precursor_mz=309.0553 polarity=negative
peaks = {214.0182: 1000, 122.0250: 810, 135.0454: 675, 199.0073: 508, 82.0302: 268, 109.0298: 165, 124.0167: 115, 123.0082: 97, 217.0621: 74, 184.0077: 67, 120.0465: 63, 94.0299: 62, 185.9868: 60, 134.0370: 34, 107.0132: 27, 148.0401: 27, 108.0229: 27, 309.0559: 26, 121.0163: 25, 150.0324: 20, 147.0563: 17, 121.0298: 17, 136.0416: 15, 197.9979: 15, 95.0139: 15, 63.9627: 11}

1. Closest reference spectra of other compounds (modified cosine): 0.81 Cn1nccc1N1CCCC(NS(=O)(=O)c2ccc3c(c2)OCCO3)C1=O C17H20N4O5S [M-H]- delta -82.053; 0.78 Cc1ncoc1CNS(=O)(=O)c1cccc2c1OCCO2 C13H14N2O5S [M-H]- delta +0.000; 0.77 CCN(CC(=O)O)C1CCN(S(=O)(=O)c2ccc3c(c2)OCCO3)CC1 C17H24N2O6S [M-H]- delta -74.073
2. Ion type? [M-H]-
3. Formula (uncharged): C13H14N2O5S
4. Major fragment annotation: 214.0182 C8H8NO4S-, 199.0073 C8H7O4S-, 185.9868 C6H4NO4S-, 184.0077 C7H6NO3S-, 135.0454 C8H7O2-, 109.0298 C6H5O2-, 94.0299 C5H4NO-, 82.0302 C4H4NO-
5. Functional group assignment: sulfonamide; benzene ring
6. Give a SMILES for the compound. Cc1ncoc1CNS(=O)(=O)c1ccc2c(c1)OCCO2
7. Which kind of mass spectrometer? Bruker timsTOF Pro 2
8. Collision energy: 40 eV
9. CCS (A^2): 169.9
